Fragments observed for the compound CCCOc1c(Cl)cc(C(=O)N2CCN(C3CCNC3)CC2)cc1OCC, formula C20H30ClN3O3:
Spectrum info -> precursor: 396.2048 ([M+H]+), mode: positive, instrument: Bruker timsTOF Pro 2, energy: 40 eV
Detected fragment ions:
142.990 (2), 170.985 (27), 199.016 (100), 241.063 (12), 242.062 (2)
CCS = 203.6
